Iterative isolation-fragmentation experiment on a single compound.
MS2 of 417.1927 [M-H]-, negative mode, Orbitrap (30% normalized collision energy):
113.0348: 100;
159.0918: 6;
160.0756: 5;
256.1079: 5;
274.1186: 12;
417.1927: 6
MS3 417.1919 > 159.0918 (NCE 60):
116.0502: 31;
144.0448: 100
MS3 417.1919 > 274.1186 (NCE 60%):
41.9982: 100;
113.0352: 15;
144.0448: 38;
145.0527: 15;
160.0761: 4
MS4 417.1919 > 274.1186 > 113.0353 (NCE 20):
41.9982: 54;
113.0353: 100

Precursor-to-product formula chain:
C24H25N4O3- -(C14H14N2O3)-> C10H11N2-
C24H25N4O3- -(C10H9N)-> C14H16N3O3- -(C10H11NO)-> C4H5N2O2-
FORMULA: C24H26N4O3
SMILES: COc1ccc2c(c1)cc(C(=O)NC(C)C(=O)NCCc1c[nH]c3ccccc13)n2C
